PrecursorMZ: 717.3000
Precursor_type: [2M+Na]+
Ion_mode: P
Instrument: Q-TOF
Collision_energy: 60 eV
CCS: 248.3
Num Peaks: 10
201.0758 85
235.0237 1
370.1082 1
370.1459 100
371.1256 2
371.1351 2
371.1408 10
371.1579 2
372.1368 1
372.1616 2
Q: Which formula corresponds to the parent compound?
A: C17H19F2N5O
